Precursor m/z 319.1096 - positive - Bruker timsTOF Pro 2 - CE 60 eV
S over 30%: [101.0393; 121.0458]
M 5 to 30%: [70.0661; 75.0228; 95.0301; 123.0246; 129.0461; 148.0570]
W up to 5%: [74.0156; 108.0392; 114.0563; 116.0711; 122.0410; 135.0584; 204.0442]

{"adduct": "[M+H]+", "neutral_mass": "318.1016", "precursor_ion": "C16H16FN2O4+", "formula": "C16H15FN2O4", "groups": "carboxylic acid, amide, benzene ring, pyrrolidine, aryl fluoride", "smiles": "C(C(=O)N1CCCC1C(=O)O)c1coc(-c2ccc(F)cc2)n1"}
